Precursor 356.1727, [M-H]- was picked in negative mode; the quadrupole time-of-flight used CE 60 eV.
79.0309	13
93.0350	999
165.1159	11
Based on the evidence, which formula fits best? C18H23N5O3. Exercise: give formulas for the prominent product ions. 93.0350 C6H5O-. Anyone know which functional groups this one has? amide, benzene ring, piperazine, pyrazole. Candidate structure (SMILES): Cn1cc(N2CCN(C(=O)CNC(=O)COc3ccccc3)CC2)cn1. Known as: N-{2-[4-(1-methyl-1H-pyrazol-4-yl)piperazin-1-yl]-2-oxoethyl}-2-phenoxyacetamide.
